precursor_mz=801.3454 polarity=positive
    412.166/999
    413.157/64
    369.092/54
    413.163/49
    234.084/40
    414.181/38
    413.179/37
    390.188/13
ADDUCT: [2M+Na]+
FORMULA: C20H27N3O3S
INSTRUMENT: Bruker timsTOF Pro 2
COLLISION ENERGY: 40 eV
CCS: 281.3
